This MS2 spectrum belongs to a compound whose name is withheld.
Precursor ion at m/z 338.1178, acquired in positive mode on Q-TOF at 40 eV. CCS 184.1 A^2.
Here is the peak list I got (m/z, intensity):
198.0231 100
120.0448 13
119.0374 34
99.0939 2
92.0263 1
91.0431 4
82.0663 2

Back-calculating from [M+H]+, 338.1178 - 1.0073 yields a neutral mass of 337.1105 Da.
Formula: C15H19N3O4S, +2.7 ppm, RDBE 8 (one of 69 candidates at 10 ppm).
Candidate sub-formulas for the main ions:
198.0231 C8H8NO3S+, loss of C7H12N2O
120.0448 C7H6NO+, loss of C8H14N2O3S
119.0374 C7H5NO+, loss of C8H15N2O3S
91.0431 C6H5N+, loss of C9H15N2O4S
Correct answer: CS(=O)(=O)Nc1ccc(C(=O)N2C3CCC2CC(=O)NC3)cc1 with formula C15H19N3O4S
Stereochemistry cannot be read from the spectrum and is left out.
